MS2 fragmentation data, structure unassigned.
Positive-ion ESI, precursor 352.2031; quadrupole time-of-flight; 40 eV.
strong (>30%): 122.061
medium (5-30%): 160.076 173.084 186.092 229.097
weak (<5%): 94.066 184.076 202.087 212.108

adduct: [M+H]+
neutral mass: 351.1947
precursor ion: C21H26N3O2+
fragments: 229.097 C13H13N2O2+; 186.092 C12H12NO+; 173.084 C11H11NO+; 160.076 C10H10NO+; 122.061 C7H8NO+
formula: C21H25N3O2
smiles: COc1ccc2[nH]cc(C3CCN(C(=O)c4c(C)ccn4C)CC3)c2c1
name: 3-[1-(1,3-dimethyl-1H-pyrrole-2-carbonyl)piperidin-4-yl]-5-methoxy-1H-indole
